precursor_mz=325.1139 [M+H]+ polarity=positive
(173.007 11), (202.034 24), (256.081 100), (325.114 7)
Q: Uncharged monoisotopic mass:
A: 324.1056
Q: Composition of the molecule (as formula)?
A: C14H17FN4O2S
Q: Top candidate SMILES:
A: C1CCC(n2ccnn2)CN1S(=O)(=O)c1ccc(F)c(C)c1
Q: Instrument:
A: Bruker timsTOF Pro 2
Q: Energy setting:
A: 20 eV
Q: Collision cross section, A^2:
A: 175.1
